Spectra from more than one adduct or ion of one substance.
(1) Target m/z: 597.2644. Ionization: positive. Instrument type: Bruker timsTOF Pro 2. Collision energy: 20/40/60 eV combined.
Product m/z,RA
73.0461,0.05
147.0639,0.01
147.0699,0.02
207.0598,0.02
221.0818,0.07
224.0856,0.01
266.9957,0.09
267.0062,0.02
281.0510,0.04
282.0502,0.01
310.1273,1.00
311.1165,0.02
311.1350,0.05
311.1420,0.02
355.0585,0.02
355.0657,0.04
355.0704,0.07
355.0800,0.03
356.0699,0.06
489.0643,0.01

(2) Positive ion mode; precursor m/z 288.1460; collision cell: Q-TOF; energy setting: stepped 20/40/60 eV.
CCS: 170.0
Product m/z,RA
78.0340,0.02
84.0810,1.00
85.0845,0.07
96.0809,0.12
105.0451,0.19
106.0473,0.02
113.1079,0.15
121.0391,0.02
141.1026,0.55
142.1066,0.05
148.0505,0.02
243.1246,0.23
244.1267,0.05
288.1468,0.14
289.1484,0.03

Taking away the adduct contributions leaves 287.1376 from 597.2644 as [2M+Na]+; 287.1387 from 288.1460 as [M+H]+.
Q: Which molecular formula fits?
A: C14H17N5O2
Q: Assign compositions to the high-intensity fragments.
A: from the [M+H]+ precursor, 243.1246 C13H15N4O+, 141.1026 C7H13N2O+, 113.1079 C6H13N2+, 96.0809 C6H10N+, 84.0810 C5H10N+
Q: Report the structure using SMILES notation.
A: c1ccc(-c2noc(CN3CCCCC3C(N)=O)n2)cn1
